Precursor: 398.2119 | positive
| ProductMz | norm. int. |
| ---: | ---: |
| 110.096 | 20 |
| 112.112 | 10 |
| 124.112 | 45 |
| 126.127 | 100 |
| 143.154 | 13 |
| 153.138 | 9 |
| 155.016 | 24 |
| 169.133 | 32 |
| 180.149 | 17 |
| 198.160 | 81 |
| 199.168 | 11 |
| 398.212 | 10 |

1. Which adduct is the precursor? [M+H]+
2. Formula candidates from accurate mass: C20H27N7S (-0.6 ppm), C12H31N9O2S2 (+1.0 ppm), C19H37ClFNS2 (+1.6 ppm), C19H31N3O4S (+2.8 ppm), C22H27F4NO (+4.4 ppm); 34 CHNOPSFCl formulas within 5 ppm
3. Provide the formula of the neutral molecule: C19H31N3O4S
4. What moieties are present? amide; alcohol; tertiary amine; sulfonamide; benzene ring; piperidine
5. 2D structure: Cc1ccc(S(=O)(=O)NC(C(=O)NCC2(C)CCN(C)CC2)C(C)O)cc1
6. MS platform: Orbitrap ID-X
7. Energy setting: NCE 45
